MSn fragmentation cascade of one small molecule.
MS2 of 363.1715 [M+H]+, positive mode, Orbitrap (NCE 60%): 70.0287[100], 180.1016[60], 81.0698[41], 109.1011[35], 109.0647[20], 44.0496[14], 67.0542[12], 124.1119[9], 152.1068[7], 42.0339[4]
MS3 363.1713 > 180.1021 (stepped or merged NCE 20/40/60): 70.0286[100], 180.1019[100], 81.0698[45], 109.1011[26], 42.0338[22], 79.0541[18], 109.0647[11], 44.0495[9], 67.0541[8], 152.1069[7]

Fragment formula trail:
C19H24FN2O4+ -(C9H10FNO2)-> C10H14NO2+
formula	C19H23FN2O4
smiles	CCOc1cc(F)ccc1NC(=O)C(C)N1C(=O)C2CCCCC2C1=O
